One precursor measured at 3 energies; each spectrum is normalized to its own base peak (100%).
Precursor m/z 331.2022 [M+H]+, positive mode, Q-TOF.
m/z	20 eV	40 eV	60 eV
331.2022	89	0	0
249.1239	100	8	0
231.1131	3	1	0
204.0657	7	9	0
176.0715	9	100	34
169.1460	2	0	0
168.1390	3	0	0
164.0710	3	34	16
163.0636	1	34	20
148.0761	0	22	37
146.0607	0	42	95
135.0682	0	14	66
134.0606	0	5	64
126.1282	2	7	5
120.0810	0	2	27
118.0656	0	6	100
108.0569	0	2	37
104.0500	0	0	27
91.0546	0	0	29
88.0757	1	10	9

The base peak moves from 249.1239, C13H17N2O3+, at the lowest energy to 118.0656, C8H8N+, at the highest.
FORMULA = C19H26N2O3
SMILES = CCN(C(=O)COc1ccc2c(c1)NC(=O)CC2)C1CCCCC1
NAME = N-cyclohexyl-N-ethyl-2-[(2-oxo-1,2,3,4-tetrahydroquinolin-7-yl)oxy]acetamide
